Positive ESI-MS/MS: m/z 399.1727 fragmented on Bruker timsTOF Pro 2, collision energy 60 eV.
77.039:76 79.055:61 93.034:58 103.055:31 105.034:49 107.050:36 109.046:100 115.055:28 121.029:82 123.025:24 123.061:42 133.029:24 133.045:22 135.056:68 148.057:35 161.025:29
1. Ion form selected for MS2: [M+H]+
2. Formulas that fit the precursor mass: C22H23FN2O4 (+3.1 ppm), C22H23F5O (-3.7 ppm), C19H27ClF4O2 (+4.7 ppm); 121 CHNOPSFCl formulas within 10 ppm
3. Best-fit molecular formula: C22H23FN2O4
4. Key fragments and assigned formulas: 148.057 C9H7FN+; 123.061 C8H8F+; 109.046 C7H6F+
5. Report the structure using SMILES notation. O=C(NC1CC1)c1cccc(OCC(=O)N2CCOC(c3ccc(F)cc3)C2)c1
